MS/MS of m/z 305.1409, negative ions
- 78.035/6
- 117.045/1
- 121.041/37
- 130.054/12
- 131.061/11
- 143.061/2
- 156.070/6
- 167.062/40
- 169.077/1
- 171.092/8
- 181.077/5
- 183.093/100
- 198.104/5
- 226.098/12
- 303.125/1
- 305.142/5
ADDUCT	[M-H]-
FORMULA	C18H18N4O
SMILES	O=C(c1ccncc1)N1CCCCC1c1nc2ccccc2[nH]1
INSTRUMENT	Bruker timsTOF Pro 2
COLLISION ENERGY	40 eV
CCS	175.2
